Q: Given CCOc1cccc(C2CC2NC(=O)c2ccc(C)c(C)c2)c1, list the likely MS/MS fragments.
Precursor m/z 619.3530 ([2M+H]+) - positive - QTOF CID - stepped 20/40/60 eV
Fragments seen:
105.070:53[C8H9+] 133.065:999[C9H9O+] 150.092:34[C9H12NO+] 161.096:567[C11H13O+] 310.181:582[C20H24NO2+]
Collision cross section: 257.7
